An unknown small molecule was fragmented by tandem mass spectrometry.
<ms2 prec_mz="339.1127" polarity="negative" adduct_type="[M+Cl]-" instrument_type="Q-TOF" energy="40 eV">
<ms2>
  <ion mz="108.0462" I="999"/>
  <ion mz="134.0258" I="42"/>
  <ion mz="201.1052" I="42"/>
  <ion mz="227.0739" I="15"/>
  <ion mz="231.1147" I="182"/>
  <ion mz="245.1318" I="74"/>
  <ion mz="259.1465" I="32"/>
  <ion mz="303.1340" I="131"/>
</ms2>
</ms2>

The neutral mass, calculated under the [M+Cl]- assumption, is 339.1127 - 34.9694 = 304.1433 Da.
There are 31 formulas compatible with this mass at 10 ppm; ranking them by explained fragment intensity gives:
C16H20N2O4 +3.3 ppm, 99%
C9H20N8O2S +1.0 ppm, 97%
C11H21ClN6O2 +6.1 ppm, 97%
C10H21N6O3P +6.7 ppm, 97%
C9H17FN8O3 +8.3 ppm, 97%
The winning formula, C16H20N2O4, shows a +3.3 ppm deviation and RDBE 8.
Reading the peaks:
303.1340 C16H19N2O4-, loss of hydrogen chloride (ClH)
259.1465 C15H19N2O2-, loss of CHClO2
245.1318 C14H17N2O2-, loss of C2H3ClO2
231.1147 C13H15N2O2-, loss of C3H5ClO2
134.0258 C7H4NO2-, loss of C9H16ClNO2
108.0462 C6H6NO-, loss of C10H14ClNO3
Explained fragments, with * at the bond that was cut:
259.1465 *CCC(*)N1CCC(C(=O)Nc2ccccc2O)CC1
245.1318 *CC(*)N1CCC(C(=O)Nc2ccccc2O)CC1
231.1147 *C(*)N1CCC(C(=O)Nc2ccccc2O)CC1
134.0258 *C(=O)Nc1ccccc1O
We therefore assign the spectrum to O=C(Nc1ccccc1O)C1CCN(C2CCOC2=O)CC1, a compound of formula C16H20N2O4.
Closely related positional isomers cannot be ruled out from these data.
